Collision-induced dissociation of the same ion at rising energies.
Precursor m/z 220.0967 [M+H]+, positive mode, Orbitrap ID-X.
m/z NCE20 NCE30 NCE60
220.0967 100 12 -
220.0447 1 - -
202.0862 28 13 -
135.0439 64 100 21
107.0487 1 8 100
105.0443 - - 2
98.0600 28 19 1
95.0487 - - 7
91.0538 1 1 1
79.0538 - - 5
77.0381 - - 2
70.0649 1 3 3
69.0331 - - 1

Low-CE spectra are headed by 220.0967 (C12H14NO3+); high-CE spectra are headed by 107.0487 (C7H7O+).
Identify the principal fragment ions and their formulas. 202.0862 C12H12NO2+, 135.0439 C8H7O2+, 107.0487 C7H7O+, 98.0600 C5H8NO+. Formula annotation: C12H13NO3. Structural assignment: O=C(O)c1ccc(CN2CCCC2=O)cc1. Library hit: 4-[(2-oxopyrrolidin-1-yl)methyl]benzoic Acid.
